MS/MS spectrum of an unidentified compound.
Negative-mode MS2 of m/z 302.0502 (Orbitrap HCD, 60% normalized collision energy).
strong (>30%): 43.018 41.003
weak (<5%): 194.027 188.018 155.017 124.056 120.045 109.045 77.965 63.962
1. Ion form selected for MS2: [M-H]-
2. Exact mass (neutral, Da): 303.0577
3. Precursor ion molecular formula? C12H13FNO5S-
4. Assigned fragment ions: 43.018 C2H3O-, 41.003 C2HO-
5. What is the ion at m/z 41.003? C2HO-
6. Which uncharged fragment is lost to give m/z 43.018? C10H10FNO4S
7. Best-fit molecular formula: C12H14FNO5S
8. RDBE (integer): 6
9. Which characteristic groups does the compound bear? carboxylic acid, sulfonamide, benzene ring, morpholine, aryl fluoride
10. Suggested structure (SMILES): Cc1cccc(S(=O)(=O)N2CCOC(C(=O)O)C2)c1F
